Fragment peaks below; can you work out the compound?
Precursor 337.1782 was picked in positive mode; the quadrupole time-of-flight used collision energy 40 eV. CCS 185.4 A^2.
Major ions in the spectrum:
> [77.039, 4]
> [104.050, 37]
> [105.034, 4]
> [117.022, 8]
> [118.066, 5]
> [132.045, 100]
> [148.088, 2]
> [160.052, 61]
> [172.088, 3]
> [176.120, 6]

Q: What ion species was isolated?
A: [M+H]+
Q: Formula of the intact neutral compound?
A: C18H20N6O
Q: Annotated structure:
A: Cn1nnc2cc(C(=O)Nc3cccnc3N3CCCCC3)ccc21
Q: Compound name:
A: 1-methyl-N-[2-(piperidin-1-yl)pyridin-3-yl]-1H-1,2,3-benzotriazole-5-carboxamide
